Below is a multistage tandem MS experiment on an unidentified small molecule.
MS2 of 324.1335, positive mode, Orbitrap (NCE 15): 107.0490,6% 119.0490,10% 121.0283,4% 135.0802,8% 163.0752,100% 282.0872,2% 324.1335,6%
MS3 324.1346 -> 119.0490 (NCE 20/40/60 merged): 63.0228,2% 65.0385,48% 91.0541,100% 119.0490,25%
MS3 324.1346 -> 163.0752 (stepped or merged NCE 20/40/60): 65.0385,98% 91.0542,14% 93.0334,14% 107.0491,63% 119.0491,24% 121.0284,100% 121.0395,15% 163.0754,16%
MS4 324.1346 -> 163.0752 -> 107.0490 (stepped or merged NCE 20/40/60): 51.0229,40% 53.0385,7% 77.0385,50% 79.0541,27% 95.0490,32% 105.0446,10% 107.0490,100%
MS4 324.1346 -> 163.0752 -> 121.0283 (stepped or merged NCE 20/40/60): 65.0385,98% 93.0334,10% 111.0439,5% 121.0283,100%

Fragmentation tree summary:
C18H18N3O3+ -(C10H11N3O2)-> C8H7O+
C18H18N3O3+ -(C8H7N3O)-> C10H11O2+ -(C3H4O)-> C7H7O+
C18H18N3O3+ -(C8H7N3O)-> C10H11O2+ -(C3H6)-> C7H5O2+
1. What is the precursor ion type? [M+H]+
2. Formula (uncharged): C18H17N3O3
3. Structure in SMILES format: C(C)COc1ccccc1C(=O)Nc1nonc1-c1ccccc1
4. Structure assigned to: N-(4-phenyl-1,2,5-oxadiazol-3-yl)-2-propoxybenzamide
